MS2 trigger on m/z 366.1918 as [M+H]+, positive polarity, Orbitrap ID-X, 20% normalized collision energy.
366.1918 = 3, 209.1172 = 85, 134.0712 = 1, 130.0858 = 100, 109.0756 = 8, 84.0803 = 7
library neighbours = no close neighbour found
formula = C19H27NO6
precursor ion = C19H28NO6+
fragments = 209.1172 C12H17O3+; 130.0858 C6H12NO2+; 84.0803 C5H10N+
smiles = CCC(C(=O)N1CCCCC1C(=O)O)c1cc(OC)c(OC)c(OC)c1
